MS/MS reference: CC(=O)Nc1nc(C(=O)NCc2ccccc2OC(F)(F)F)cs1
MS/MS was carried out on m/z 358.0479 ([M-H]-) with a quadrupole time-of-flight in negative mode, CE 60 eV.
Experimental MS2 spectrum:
over 30%	70.983, 81.975 [C3NS-], 83.025, 84.990 [CF3O-], 107.025
5 to 30%	65.014, 74.990, 82.030, 97.994 [C3H2N2S-], 99.002, 141.000, 141.013 [C5H5N2OS-]
CCS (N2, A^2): 182.8
